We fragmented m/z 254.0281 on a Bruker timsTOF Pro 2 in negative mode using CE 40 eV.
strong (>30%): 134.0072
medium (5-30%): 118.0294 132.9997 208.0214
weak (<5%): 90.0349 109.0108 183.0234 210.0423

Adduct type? [M-H]-. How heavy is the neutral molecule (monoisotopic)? 255.0354. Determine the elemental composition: C14H9NO2S. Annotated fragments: 208.0214 C13H6NS-, 134.0072 C7H4NS-, 132.9997 C7H3NS-. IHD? 11. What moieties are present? carboxylic acid, nitrile, benzene ring. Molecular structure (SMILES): N#Cc1ccccc1Sc1ccccc1C(=O)O.
